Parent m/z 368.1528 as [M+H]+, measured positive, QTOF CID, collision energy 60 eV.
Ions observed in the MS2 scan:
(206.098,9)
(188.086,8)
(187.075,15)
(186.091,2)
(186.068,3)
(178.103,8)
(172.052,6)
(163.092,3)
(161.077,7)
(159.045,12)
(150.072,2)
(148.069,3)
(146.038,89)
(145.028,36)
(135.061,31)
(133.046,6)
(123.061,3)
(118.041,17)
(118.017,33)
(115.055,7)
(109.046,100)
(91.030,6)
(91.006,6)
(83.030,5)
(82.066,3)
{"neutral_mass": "367.1445", "precursor_ion": "C19H19FN5O2+", "fragments": "206.098 C12H13FNO+, 188.086 C12H11FN+, 178.103 C11H13FN+, 163.092 C11H12F+, 161.077 C11H10F+, 135.061 C9H8F+, 133.046 C9H6F+, 109.046 C7H6F+", "formula": "C19H18FN5O2", "groups": "amide, benzene ring, pyrrolidine, pyrazole, pyrimidine, aryl fluoride", "smiles": "NC(=O)c1cnn2c(C(=O)N3CCCC3Cc3ccc(F)cc3)ccnc12"}
